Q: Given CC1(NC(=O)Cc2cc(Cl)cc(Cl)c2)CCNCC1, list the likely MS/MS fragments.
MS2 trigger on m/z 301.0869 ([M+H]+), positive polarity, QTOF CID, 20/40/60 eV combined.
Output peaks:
mass/charge  INTENSITY  label
69.0706  3  C5H9+
98.0970  94  C6H12N+
158.9769  16  C7H5Cl2+
203.9982  8  C8H8Cl2NO+
301.0872  100  C14H19Cl2N2O+
CCS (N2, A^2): 172.4
